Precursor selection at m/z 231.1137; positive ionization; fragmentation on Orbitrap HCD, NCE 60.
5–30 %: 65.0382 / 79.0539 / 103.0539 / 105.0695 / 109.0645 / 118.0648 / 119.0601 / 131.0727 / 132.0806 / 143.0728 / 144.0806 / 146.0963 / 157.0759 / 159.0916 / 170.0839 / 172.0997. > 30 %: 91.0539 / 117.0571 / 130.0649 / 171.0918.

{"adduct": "[M+H]+", "neutral_mass": "230.1055", "precursor_ion": "C13H15N2O2+", "fragments": "172.0997 C11H12N2+, 171.0918 C11H11N2+, 170.0839 C11H10N2+, 159.0916 C10H11N2+, 157.0759 C10H9N2+, 91.0539 C7H7+, 79.0539 C6H7+", "neutral_losses": "C3H6O2 (C3H6O2 (methyl acetate or propionic acid)) to 157.0759", "formula": "C13H14N2O2", "rdbe": "8", "groups": "carboxylic acid, benzene ring, pyrazole", "smiles": "CCc1c(C(=O)O)cnn1-c1ccc(C)cc1"}
